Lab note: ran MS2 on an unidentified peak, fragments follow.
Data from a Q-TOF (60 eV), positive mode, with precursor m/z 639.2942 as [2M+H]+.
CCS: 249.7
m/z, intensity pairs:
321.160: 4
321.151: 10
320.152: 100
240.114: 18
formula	C18H17N5O
smiles	n1ccnc(C(=O)Nc2cccc(-c3cn4c(n3)CCCC4)c2)c1
